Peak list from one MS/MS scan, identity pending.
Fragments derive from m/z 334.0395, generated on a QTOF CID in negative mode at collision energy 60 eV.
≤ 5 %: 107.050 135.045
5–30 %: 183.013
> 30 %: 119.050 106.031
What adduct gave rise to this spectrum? [M-H]-
Candidate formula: C15H13NO6S
Structure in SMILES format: O=C(O)c1ccc(NS(=O)(=O)c2ccc3c(c2)COC3)c(O)c1
State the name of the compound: 4-(1,3-dihydro-2-benzofuran-5-sulfonamido)-3-hydroxybenzoic acid
